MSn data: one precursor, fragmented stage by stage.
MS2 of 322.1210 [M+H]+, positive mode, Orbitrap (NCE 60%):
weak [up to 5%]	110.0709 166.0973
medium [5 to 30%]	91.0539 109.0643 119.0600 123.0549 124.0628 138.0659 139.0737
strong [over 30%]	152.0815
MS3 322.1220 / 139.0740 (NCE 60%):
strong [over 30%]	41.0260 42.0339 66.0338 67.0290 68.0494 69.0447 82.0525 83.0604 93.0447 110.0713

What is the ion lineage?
C15H20N3O3S+, minus C9H11O2S gives C6H9N3O+
Q: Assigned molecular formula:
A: C15H19N3O3S
Q: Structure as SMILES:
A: CCN(c1nc(C)cc(OC)n1)S(=O)(=O)c1ccc(C)cc1
